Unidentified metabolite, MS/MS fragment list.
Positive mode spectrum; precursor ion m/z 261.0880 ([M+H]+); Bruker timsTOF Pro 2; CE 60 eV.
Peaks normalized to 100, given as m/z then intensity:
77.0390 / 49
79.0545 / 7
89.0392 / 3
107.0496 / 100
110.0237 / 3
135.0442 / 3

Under [M+H]+, neutral M equals 261.0880 - 1.0073 = 260.0807 Da.
We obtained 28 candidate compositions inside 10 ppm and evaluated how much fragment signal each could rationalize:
C10H13FN2O5 -0.5 ppm, 100%
C13H12N2O4 +3.9 ppm, 100%
C11H9FN6O -5.6 ppm, 100%
While C13H12N2O4 and C10H13FN2O5 explain an equal share of the peaks, the assignment goes to C13H12N2O4 (+3.9 ppm, RDBE 9).
Reading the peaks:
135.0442 C8H7O2+, loss of C5H6N2O2
107.0496 C7H7O+, loss of C6H6N2O3
89.0392 C7H5+, loss of C6H8N2O4
79.0545 C6H7+, loss of C7H6N2O4
77.0390 C6H5+, loss of C7H8N2O4; phenyl
Matched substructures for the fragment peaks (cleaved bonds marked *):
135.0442 *Cc1ccc(C(=O)O)cc1
107.0496 *C(=O)c1ccc(*)cc1
89.0392 *Cc1ccc(*)cc1
79.0545 *c1ccc(*)cc1
Which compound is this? 4-{[(5-methyl-1,3-oxazol-4-yl)formamido]methyl}benzoic acid, C13H12N2O4, SMILES Cc1ocnc1C(=O)NCc1ccc(C(=O)O)cc1.
Heads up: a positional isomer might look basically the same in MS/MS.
